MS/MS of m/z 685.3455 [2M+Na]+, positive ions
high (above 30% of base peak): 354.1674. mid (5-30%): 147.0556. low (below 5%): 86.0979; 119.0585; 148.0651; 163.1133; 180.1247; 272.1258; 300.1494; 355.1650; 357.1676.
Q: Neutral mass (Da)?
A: 331.1784
Q: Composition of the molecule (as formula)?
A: C19H25NO4
Q: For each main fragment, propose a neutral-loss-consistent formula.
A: 354.1674 C19H25NNaO4+
Q: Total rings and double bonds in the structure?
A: 8
Q: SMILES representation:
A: CC(Cc1cccc(O)c1)NC(=O)C12CCC(C(=O)O)(CC1)CC2
Q: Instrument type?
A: Bruker timsTOF Pro 2
Q: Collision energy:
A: 60 eV
Q: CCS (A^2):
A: 258.5
